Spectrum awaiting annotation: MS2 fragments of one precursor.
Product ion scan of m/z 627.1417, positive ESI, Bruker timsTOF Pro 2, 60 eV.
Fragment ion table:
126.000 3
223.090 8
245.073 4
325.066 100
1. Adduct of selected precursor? [2M+Na]+
2. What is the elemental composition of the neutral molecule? C12H18N2O3S2
3. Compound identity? 3-methanesulfonyl-1-(4-methyl-1,3-thiazole-5-carbonyl)azepane
4. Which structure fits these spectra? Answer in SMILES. C1CCCN(C(=O)c2scnc2C)CC1S(C)(=O)=O
